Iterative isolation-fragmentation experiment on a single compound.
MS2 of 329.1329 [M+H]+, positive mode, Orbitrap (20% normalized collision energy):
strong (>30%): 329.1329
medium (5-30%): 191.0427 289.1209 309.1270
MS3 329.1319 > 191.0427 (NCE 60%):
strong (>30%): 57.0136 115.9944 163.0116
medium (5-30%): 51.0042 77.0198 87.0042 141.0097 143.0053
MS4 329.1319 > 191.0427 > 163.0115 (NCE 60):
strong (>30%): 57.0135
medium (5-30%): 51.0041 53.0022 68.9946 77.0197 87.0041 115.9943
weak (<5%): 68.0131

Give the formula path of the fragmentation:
C13H16F3N6O+ -(C6H10N4)-> C7H6F3N2O+ -(C2H4)-> C5H2F3N2O+
1. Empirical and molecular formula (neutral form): C13H15F3N6O
2. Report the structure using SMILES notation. CCn1cc(C(=O)Nc2nnc(C)n2C2CC2)c(C(F)(F)F)n1
